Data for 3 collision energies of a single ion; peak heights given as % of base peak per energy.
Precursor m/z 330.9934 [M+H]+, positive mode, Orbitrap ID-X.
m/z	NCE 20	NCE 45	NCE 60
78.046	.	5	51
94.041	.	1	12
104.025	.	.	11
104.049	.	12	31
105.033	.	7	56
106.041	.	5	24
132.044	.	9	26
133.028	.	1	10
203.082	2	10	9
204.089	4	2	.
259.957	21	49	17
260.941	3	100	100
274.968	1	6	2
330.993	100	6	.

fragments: 203.082 C11H11N2O2+, 106.041 C7H6O+, 105.033 C7H5O+, 104.025 C7H4O+, 78.046 C6H6+
formula: C11H11IN2O2
smiles: CCc1nnc(-c2ccc(OC)c(I)c2)o1
